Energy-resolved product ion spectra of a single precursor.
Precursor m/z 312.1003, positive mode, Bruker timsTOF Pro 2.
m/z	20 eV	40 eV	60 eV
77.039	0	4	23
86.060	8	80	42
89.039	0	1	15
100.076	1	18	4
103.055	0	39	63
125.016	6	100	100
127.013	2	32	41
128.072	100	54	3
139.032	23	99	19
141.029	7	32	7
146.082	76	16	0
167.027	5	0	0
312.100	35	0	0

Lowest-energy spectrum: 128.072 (C6H10NO2+) on top. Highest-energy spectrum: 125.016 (C7H6Cl+) on top.
{"adduct": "[M+H]+", "fragments": "146.082 C6H12NO3+; 139.032 C8H8Cl+; 128.072 C6H10NO2+; 125.016 C7H6Cl+; 103.055 C8H7+; 100.076 C5H10NO+; 89.039 C7H5+; 86.060 C4H8NO+", "formula": "C15H18ClNO4", "smiles": "c1(CCC(=O)N2CCOC(CC(=O)O)C2)ccc(Cl)cc1"}
